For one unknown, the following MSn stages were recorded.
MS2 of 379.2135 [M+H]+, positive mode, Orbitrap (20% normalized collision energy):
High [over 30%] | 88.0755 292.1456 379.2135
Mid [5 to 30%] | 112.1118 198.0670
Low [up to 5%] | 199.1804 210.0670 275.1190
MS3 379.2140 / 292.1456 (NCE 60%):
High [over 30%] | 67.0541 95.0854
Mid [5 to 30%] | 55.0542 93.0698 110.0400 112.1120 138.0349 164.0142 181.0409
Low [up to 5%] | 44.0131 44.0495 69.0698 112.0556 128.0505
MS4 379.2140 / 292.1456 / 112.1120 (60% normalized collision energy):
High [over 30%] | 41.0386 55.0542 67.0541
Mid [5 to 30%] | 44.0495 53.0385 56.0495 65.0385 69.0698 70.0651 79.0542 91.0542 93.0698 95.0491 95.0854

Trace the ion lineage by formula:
C19H28FN4O3+, minus C4H9NO gives C15H19FN3O2+, minus C8H5FN2O2 gives C7H14N+
Formula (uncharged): C19H27FN4O3. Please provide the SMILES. NC(=O)c1ccc(F)c(NC(=O)NCC2(N3CCOCC3)CCCCC2)c1.
